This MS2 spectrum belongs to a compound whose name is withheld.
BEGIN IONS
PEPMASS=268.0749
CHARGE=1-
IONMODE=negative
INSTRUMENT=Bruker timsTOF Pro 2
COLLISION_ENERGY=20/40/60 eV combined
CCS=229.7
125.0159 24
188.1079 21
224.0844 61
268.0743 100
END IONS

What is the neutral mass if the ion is [M-H]-? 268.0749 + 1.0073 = 269.0822 Da.
Taking C13H16ClNO3 from the 24 candidates at 10 ppm (+1.1 ppm error, RDBE 6).
Working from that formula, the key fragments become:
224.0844 C12H15ClNO-, loss of carbon dioxide (CO2)
188.1079 C12H14NO-, loss of CHClO2
125.0159 C7H6Cl-, loss of C6H9NO3
Observed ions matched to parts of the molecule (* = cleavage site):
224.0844 *C(NC(=O)c1cccc(Cl)c1C)C(C)C
188.1079 *c1cccc(C(=O)NC(*)C(C)C)c1C
125.0159 *c1cccc(Cl)c1C
Our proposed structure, Cc1c(Cl)cccc1C(=O)NC(C(=O)O)C(C)C, matches the formula C13H16ClNO3.
